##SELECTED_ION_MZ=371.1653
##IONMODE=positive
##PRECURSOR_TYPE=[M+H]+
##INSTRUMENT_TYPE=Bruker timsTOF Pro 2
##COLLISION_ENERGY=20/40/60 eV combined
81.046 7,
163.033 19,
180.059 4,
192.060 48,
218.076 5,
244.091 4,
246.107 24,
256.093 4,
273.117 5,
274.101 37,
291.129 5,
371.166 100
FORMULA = C18H22N6OS
SMILES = Cc1sc2ncnc(N3CCC(C(=O)NCc4c[nH]cn4)CC3)c2c1C
